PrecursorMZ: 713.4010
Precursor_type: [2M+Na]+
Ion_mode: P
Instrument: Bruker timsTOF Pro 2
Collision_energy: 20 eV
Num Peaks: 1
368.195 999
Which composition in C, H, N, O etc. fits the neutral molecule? C19H27N3O3. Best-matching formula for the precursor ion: C38H54N6NaO6+. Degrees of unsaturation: 8.
